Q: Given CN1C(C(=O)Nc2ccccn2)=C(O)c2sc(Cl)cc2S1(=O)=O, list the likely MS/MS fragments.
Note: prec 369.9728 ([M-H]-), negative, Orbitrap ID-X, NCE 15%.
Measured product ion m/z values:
m/z: 306.009 | RelativeIntensity: 100 / m/z: 185.978 | RelativeIntensity: 30 | annotation: C7H5ClNOS- / m/z: 369.971 | RelativeIntensity: 6 / m/z: 170.955 | RelativeIntensity: 6
